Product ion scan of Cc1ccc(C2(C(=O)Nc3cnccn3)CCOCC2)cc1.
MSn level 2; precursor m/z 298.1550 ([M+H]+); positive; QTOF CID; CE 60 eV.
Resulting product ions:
masses = [91.055, 96.056, 105.070, 115.054, 117.070, 119.086, 129.070, 130.077, 131.085, 141.070, 142.078, 145.102];
heights = [0.52, 0.32, 0.82, 0.51, 1.00, 0.28, 0.17, 0.23, 0.17, 0.11, 0.18, 0.10];
label = ["C7H7+", "C4H6N3+", "C8H9+", "C9H7+", "C9H9+", "C9H11+", "C10H9+", "C10H10+", "C10H11+", "C11H9+", "C11H10+", "C11H13+"]
CCS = 178.4
